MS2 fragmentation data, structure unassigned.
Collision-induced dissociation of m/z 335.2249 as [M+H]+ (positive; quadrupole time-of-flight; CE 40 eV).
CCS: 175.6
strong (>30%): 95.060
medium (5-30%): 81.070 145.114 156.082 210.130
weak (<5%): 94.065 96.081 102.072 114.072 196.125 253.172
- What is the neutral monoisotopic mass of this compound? 334.2169
- The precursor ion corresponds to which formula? C18H28FN4O+
- Can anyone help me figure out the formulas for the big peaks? 253.172 C14H22FN2O+; 210.130 C12H17FNO+; 156.082 C8H11FNO+; 145.114 C7H14FN2+; 114.072 C6H9FN+; 95.060 C5H7N2+; 94.065 C6H8N+; 81.070 C6H9+
- Give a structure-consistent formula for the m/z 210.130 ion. C12H17FNO+
- Going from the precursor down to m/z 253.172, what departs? C4H6N2
- Top-ranked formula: C18H27FN4O
- Rings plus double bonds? 7
- Key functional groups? amide, tertiary amine, pyrrolidine, imidazole
- Suggested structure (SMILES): CN(CC1CC(F)CN1Cc1nccn1C)C(=O)C1CC=CCC1
